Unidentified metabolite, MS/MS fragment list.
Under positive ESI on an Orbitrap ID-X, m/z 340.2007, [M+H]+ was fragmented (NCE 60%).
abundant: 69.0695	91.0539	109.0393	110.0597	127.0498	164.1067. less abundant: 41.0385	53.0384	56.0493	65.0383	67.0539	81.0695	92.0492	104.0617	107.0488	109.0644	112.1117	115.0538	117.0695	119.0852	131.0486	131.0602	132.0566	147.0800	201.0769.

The [M+H]+ assignment implies a neutral mass of 340.2007 - 1.0073 = 339.1934 Da.
Note: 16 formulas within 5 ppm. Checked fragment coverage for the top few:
C13H22FN9O +0.9 ppm, 83%
C15H26ClN7 -1.2 ppm, 63%
C20H25N3O2 -3.7 ppm, 96%
C20H25N3O2 (-3.7 ppm, RDBE 10) gives the best fit to the product ions.
Which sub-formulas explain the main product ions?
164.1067 C10H14NO+, loss of C10H12N2O
117.0695 C9H9+, loss of C11H17N3O2
115.0538 C9H7+, loss of C11H19N3O2
109.0393 C5H5N2O+, loss of C15H21NO
107.0488 C7H7O+, loss of C13H19N3O
91.0539 C7H7+, loss of C13H19N3O2
69.0695 C5H9+, loss of C15H17N3O2
65.0383 C5H5+, loss of C15H21N3O2
41.0385 C3H5+, loss of C17H21N3O2
Which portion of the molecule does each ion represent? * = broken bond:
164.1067 *NC1(c2ccc(OC)cc2)CC1
117.0695 *c1ccc(C2(*)CC2)cc1
115.0538 *c1ccc(C2(*)CC2)cc1
109.0393 *C(=O)c1cc(C)n(*)n1
Hence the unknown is COc1ccc(C2(NC(=O)c3cc(C)n(C(C)C4CC4)n3)CC2)cc1, corresponding to C20H25N3O2.
